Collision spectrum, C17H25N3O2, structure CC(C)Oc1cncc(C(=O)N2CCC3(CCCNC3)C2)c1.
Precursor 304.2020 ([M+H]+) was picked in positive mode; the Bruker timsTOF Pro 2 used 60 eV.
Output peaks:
m/z (Th), relative abundance, label
76.0187, 4.3, C5H2N+
79.0550, 4.6, C6H7+
94.0293, 100.0, C5H4NO+
96.0452, 10.5, C5H6NO+
96.0812, 6.9, C6H10N+
110.0971, 11.8, C7H12N+
122.0241, 38.6, C6H4NO2+
124.0397, 14.7, C6H6NO2+
